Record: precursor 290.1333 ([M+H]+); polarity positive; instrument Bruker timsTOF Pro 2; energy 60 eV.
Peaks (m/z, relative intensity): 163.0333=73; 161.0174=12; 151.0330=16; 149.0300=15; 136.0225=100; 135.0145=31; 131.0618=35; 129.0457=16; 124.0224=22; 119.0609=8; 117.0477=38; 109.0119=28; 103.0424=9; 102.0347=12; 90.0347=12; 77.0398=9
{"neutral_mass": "289.1249", "fragments": "163.0333 C8H7N2S+, 161.0174 C8H5N2S+, 151.0330 C7H7N2S+, 136.0225 C7H6NS+, 135.0145 C7H5NS+", "formula": "C15H19N3OS", "rdbe": "8", "groups": "amide, aniline nitrogen, benzene ring, piperidine", "smiles": "CC(=O)NCC1CCN(c2snc3ccccc23)CC1"}
